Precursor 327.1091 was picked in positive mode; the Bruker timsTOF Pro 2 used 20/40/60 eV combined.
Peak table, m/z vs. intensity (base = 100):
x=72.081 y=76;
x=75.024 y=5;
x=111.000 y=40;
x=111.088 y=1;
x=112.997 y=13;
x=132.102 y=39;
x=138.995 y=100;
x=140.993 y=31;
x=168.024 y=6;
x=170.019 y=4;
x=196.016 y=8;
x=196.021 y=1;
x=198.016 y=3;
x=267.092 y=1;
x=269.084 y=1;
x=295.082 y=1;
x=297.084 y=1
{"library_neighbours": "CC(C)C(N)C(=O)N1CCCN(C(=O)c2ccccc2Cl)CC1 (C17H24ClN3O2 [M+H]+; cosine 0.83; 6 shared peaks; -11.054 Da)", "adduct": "[M+H]+", "formula": "C15H19ClN2O4", "precursor_ion": "C15H20ClN2O4+", "smiles": "c1(Cl)cccc(C(=O)NCC(=O)NC(C)(CC)C(=O)OC)c1"}
